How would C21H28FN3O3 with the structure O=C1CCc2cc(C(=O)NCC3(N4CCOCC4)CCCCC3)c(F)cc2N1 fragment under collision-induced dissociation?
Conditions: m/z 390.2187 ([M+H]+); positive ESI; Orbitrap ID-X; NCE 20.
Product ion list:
303.150 ... 100 "C17H20FN2O2+"
390.218 ... 57 "C21H29FN3O3+"
88.075 ... 42 "C4H10NO+"
192.046 ... 18 "C10H7FNO2+"
